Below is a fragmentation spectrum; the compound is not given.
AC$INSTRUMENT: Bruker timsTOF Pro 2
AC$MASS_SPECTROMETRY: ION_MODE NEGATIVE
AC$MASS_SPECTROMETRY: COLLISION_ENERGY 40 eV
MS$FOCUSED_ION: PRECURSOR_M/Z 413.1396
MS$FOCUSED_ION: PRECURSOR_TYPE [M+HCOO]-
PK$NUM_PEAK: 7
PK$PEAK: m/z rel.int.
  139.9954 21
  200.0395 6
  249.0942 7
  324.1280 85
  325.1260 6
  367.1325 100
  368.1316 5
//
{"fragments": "367.1325 C17H23N2O5S-, 325.1260 C15H21N2O4S-, 324.1280 C16H22NO4S-", "formula": "C17H24N2O5S", "rdbe": "7", "smiles": "C1COCC(C2CCCC2OC)N1S(=O)(=O)c1ccc(C(N)=O)cc1"}
